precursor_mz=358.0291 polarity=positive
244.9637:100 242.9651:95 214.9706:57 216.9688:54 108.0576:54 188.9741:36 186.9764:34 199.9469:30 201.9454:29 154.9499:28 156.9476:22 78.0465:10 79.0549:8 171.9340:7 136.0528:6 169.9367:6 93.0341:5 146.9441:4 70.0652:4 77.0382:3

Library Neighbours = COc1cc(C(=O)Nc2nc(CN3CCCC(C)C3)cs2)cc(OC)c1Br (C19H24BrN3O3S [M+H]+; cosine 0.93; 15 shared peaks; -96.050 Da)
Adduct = [M+H]+
Formula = C14H16BrNO5
Diagnostic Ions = 77.0382 = phenyl, 70.0652 = pyrrolinium (proline/pyrrolidine immonium)
Smiles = COc1cc(C(=O)N2CCCC2C(=O)O)cc(OC)c1Br
Instrument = Bruker timsTOF Pro 2
Collision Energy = 40 eV
Ccs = 172.8
